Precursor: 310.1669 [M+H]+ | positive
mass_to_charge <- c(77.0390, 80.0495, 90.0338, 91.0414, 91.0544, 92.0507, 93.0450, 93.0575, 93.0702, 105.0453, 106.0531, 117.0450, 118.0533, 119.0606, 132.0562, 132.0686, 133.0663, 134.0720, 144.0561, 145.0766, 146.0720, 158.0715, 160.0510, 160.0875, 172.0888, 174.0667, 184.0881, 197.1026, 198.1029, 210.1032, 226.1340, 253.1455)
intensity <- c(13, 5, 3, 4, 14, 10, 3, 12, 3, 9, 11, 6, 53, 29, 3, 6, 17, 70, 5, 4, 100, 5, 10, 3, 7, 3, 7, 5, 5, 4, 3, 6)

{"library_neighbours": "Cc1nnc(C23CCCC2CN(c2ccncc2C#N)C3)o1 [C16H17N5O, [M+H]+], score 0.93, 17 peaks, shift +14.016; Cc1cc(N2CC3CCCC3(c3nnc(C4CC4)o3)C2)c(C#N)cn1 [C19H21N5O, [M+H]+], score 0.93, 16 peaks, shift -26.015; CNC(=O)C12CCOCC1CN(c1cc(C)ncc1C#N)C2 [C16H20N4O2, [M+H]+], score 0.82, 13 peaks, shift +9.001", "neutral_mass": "309.1590", "candidate_formulas": "C14H28FNOS2 (0.0 ppm), C17H19N5O (+2.1 ppm), C9H23N7O3S (+4.3 ppm); 22 CHNOPSFCl formulas within 10 ppm", "formula": "C17H19N5O", "precursor_ion": "C17H20N5O+", "fragments": "146.0720 C8H8N3+, 134.0720 C7H8N3+, 119.0606 C7H7N2+, 118.0533 C7H6N2+, 106.0531 C6H6N2+, 93.0575 C6H7N+, 91.0544 C7H7+, 77.0390 C6H5+", "smiles": "Cc1cc(N2CC3CCCC3(c3nnc(C)o3)C2)c(C#N)cn1", "instrument": "Bruker timsTOF Pro 2", "collision_energy": "60 eV", "ccs": "179.3"}
